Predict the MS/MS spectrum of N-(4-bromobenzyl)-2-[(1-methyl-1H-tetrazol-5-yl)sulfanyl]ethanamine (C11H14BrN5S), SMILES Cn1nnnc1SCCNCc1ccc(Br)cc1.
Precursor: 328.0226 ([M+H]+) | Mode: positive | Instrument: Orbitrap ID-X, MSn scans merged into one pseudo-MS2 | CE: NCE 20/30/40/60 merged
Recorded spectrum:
44.0494	4	C2H6N+
63.0228	12
64.0307	3
89.0385	50	C7H5+
90.0463	50	C7H6+
168.9647	100	C7H6Br+
212.0071	11	C9H11BrN+
243.9791	10	C9H11BrNS+
